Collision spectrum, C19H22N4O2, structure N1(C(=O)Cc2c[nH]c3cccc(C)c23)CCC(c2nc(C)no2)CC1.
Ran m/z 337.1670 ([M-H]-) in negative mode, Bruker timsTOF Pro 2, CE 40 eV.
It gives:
m/e	152.083	151.075	142.066	150.067	166.099	170.061	144.081	187.088	171.069	122.048	253.136	337.167	281.131	96.033	321.137	181.077
RelativeIntensity	100	83	63	56	28	10	9	8	8	8	8	6	6	5	4	4
